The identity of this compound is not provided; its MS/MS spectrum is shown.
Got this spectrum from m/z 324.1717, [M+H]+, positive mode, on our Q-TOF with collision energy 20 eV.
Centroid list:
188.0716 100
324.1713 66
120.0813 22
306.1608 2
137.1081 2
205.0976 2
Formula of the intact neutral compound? C19H21N3O2
Detected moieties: amide; lactam; benzene ring; pyridine
Enter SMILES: Cc1ccc(C(C)NC(=O)c2ccc3c(c2)C(C)(C)C(=O)N3)nc1
Name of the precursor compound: 3,3-dimethyl-N-[1-(5-methylpyridin-2-yl)ethyl]-2-oxo-2,3-dihydro-1H-indole-5-carboxamide
